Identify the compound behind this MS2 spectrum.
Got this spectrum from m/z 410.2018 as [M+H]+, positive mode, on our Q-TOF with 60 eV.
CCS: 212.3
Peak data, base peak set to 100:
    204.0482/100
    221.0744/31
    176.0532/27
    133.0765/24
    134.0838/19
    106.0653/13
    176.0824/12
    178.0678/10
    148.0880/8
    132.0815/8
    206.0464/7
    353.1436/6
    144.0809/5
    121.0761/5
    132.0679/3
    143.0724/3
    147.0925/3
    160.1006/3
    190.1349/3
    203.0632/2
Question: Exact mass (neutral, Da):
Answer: 409.1936
Question: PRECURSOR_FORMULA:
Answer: C22H28N5OS+
Question: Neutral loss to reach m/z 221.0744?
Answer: C11H15N3
Question: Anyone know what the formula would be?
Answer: C22H27N5OS
Question: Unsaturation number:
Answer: 12
Question: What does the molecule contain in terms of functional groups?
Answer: amide; tertiary amine; aniline nitrogen; pyridine; piperazine; thiophene
Question: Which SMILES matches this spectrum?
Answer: Cc1cc(C)c2c(C)c(C(=O)NCc3ccc(N4CCN(C)CC4)nc3)sc2n1
